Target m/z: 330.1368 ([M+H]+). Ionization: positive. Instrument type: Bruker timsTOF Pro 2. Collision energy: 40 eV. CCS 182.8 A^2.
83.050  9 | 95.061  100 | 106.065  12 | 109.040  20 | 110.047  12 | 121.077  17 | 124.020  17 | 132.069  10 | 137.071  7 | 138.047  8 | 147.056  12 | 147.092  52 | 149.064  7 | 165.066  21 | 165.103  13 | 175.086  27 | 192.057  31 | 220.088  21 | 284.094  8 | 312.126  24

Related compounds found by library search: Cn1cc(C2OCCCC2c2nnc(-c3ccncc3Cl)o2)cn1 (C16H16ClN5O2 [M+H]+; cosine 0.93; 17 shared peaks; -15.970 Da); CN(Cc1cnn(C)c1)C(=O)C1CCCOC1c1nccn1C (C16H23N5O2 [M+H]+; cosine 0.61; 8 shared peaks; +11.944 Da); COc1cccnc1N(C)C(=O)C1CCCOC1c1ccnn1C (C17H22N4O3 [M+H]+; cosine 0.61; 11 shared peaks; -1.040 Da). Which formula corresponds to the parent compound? C16H16FN5O2. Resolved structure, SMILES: Cn1cc(C2OCCCC2c2nnc(-c3ccncc3F)o2)cn1.
